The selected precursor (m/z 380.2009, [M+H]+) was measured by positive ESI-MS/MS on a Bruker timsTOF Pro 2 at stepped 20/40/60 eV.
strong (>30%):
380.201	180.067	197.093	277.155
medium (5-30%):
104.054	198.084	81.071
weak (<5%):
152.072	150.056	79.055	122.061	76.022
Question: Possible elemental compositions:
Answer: C19H29N3O3S (+1.7 ppm), C18H34ClNO3S (-3.1 ppm), C17H31FNO5P (+3.3 ppm), C12H29F3N5O3P (-6.3 ppm), C16H25N7O4 (-8.4 ppm); 55 CHNOPSFCl formulas within 10 ppm
Question: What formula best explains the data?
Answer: C19H29N3O3S
Question: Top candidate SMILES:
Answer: O=C(NCC1(N2CCSCC2)CCCC1)c1coc(C2CCOCC2)n1
Question: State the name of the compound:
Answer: 2-(oxan-4-yl)-N-{[1-(thiomorpholin-4-yl)cyclopentyl]methyl}-1,3-oxazole-4-carboxamide
